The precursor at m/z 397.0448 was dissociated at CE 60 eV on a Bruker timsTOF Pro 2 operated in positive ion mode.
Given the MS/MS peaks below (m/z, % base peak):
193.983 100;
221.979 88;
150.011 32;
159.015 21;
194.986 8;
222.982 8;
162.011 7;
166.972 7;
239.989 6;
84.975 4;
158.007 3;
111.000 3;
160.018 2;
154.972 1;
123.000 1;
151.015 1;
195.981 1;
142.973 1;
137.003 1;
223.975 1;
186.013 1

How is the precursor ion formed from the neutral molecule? [M+H]+
Determine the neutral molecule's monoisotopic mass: 396.0369
State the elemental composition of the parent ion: C17H18ClN2O3S2+
What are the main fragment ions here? 221.979 C10H5ClNOS+, 193.983 C9H5ClNS+, 158.007 C9H4NS+, 84.975 C3HOS+
Predicted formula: C17H17ClN2O3S2
Structure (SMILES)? CCOC(=O)C1CSCCN1C(=O)c1csc(-c2ccccc2Cl)n1
State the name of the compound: ethyl 4-[2-(2-chlorophenyl)-1,3-thiazole-4-carbonyl]thiomorpholine-3-carboxylate
